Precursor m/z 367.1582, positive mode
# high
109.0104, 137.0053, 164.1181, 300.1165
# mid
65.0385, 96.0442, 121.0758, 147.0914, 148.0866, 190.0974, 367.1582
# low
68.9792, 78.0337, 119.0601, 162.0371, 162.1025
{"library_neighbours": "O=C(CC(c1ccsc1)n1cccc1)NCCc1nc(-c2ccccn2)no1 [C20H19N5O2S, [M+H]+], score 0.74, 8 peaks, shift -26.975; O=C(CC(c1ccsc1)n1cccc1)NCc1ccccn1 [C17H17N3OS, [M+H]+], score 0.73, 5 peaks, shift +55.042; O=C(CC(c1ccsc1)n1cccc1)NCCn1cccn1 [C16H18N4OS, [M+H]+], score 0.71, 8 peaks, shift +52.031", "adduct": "[M+H]+", "candidate_formulas": "C20H22N4OS (-1.4 ppm), C17H20F2N4O3 (+1.6 ppm), C15H22F4N4S (+2.2 ppm), C13H19FN10S (+2.8 ppm), C17H28F2O2S2 (+2.9 ppm); 40 CHNOPSFCl formulas within 5 ppm", "formula": "C20H22N4OS", "fragments": "300.1165 C16H18N3OS+; 164.1181 C9H14N3+; 148.0866 C8H10N3+; 147.0914 C9H11N2+; 137.0053 C7H5OS+; 121.0758 C7H9N2+; 109.0104 C6H5S+; 65.0385 C5H5+", "groups": "amide; pyridine; piperazine; thiophene", "smiles": "O=C(CC(c1cccs1)n1cccc1)N1CCN(c2ccccn2)CC1", "instrument": "Orbitrap ID-X, MSn scans merged into one pseudo-MS2", "collision_energy": "stepped or merged NCE 15/20/40/60"}
